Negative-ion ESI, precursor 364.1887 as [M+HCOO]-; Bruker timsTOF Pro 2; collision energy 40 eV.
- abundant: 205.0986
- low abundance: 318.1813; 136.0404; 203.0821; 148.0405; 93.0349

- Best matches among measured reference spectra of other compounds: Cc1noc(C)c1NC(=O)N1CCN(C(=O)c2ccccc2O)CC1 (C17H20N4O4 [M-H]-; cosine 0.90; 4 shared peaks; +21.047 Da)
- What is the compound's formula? C17H25N3O3
- Write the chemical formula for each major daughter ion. 318.1813 C17H24N3O3-; 205.0986 C11H13N2O2-
- Give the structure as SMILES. CC(C)(C)CNC(=O)N1CCN(C(=O)c2cccc(O)c2)CC1
